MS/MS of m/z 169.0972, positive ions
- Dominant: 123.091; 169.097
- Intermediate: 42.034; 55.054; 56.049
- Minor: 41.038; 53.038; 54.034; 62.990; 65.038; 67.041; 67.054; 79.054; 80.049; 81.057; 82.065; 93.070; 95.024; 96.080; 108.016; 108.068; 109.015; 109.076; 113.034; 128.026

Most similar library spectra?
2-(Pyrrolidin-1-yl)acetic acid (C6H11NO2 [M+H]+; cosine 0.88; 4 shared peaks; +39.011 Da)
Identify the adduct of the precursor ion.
[M+H]+
Q: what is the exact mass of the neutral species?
168.0899
Candidate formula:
C8H12N2O2
Which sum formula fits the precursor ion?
C8H13N2O2+
Assigned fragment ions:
123.091 C7H11N2+
Which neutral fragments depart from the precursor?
CH2O2 (formic acid (or H2O + CO)) to 123.091
Deduced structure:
Cc1c(C)c(C)nn1CC(=O)O
MS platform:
Orbitrap ID-X
Which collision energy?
NCE 20/30/60 merged
